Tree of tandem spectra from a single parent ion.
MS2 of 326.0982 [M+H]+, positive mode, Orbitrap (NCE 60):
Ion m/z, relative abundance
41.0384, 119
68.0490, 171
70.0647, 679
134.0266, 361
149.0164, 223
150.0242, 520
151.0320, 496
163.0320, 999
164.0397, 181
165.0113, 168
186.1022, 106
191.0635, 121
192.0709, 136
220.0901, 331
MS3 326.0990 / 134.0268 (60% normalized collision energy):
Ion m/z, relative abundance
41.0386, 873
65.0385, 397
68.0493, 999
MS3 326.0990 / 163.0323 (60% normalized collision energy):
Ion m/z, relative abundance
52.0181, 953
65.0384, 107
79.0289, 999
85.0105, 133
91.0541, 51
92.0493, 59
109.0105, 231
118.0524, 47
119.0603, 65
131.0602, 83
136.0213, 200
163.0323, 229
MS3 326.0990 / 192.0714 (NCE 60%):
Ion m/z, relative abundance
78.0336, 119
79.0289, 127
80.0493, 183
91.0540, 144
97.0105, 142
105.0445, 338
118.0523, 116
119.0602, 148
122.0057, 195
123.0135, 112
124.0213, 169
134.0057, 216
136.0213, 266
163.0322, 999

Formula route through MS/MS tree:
C14H20N3O2S2+, minus C10H12N2S gives C4H8NO2S+
C14H20N3O2S2+, minus C6H13NO2S gives C8H7N2S+
C14H20N3O2S2+, minus C4H8NO2S gives C10H12N2S+
Elemental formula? C14H19N3O2S2. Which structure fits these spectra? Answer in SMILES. CCCn1nccc1-c1csc(S(=O)(=O)N2CCCC2)c1. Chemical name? 1-PROPYL-5-[5-(PYRROLIDINE-1-SULFONYL)THIOPHEN-3-YL]-1H-PYRAZOLE.
